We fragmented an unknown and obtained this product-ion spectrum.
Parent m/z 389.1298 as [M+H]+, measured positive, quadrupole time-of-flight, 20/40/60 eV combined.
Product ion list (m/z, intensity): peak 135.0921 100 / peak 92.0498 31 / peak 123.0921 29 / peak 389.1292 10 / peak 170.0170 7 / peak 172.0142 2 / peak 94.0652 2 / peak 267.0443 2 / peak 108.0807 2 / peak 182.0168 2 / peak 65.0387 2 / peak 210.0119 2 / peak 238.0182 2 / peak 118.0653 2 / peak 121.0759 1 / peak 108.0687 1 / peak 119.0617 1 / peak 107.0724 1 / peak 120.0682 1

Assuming [M+H]+, what neutral mass results? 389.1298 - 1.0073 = 388.1225 Da.
The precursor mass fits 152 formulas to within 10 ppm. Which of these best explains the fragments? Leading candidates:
C14H19F2N6O3P +0.2 ppm, 100%
C23H17FN2O3 +0.5 ppm, 100%
C16H17FN8OS -1.2 ppm, 100%
C13H15F3N8O3 +1.6 ppm, 100%
C18H18ClFN6O +2.7 ppm, 100%
Coverage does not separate C18H18ClFN6O from C23H17FN2O3; the formula is C18H18ClFN6O (+2.7 ppm, RDBE 12).
Fragment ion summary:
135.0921 C8H11N2+, loss of C10H8ClFN4O
123.0921 C7H11N2+, loss of C11H8ClFN4O
92.0498 C6H6N+, loss of C12H13ClFN5O
Fragment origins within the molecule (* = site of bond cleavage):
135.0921 *Cc1cccnc1N(C)C
123.0921 *c1cccnc1N(C)C
92.0498 *Cc1cccnc1*
The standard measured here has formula C18H18ClFN6O and structure Cc1c(C(=O)NCc2cccnc2N(C)C)nnn1-c1ccc(Cl)cc1F.
